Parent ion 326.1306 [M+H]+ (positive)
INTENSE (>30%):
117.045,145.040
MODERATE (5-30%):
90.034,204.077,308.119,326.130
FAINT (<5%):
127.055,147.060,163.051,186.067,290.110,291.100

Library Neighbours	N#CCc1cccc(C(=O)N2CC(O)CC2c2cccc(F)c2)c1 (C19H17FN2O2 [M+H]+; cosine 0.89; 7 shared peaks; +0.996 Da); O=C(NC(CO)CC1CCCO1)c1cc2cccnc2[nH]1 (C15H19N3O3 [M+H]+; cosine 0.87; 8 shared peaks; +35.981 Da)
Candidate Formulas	C13H19F4N3S (-0.8 ppm), C18H16FN3O2 (+2.1 ppm), C18H19N3OS (-4.8 ppm), C14H25Cl2NO3 (+6.7 ppm), C14H22ClF2NO3 (-7.1 ppm); 46 CHNOPSFCl formulas within 10 ppm
Formula	C18H16FN3O2
Fragments	308.119 C18H15FN3O+, 204.077 C10H10N3O2+, 145.040 C8H5N2O+
Groups	amide; alcohol; benzene ring; pyrrolidine; imidazole; aryl fluoride
Smiles	C(=O)(c1cccc2[nH]cnc12)N1CC(O)CC1c1cccc(F)c1
Instrument	Bruker timsTOF Pro 2
Collision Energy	20/40/60 eV combined
Ccs	174.1
